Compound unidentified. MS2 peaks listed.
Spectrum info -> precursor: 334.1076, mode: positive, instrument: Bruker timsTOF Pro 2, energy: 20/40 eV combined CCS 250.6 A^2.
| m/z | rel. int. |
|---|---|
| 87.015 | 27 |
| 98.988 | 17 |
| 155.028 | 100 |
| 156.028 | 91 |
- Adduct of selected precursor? [M+H]+
- Molecular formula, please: C15H16ClN5O2
- SMILES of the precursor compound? c1(NC(=O)NCc2c(Cl)cccc2OC)ccn(CCC#N)n1
